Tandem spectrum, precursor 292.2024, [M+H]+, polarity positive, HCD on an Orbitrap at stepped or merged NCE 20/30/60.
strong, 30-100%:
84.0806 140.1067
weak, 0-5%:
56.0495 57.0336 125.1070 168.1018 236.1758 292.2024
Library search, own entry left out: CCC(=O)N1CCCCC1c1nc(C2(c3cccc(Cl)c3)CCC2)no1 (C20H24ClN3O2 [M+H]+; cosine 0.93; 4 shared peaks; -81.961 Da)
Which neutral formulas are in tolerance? C9H25N9S (-0.8 ppm), C16H25N3O2 (+1.5 ppm), C14H30NO3P (-4.1 ppm); 6 CHNOPSFCl formulas within 5 ppm
Which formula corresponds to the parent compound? C16H25N3O2
Identify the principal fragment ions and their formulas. 236.1758 C13H22N3O+, 140.1067 C8H14NO+, 84.0806 C5H10N+
RDB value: 6
What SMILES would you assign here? CCC(=O)N1CCCCC1c1nc(C2CCCCC2)no1
Q: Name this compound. 1-[2-(3-cyclohexyl-1,2,4-oxadiazol-5-yl)piperidin-1-yl]propan-1-one
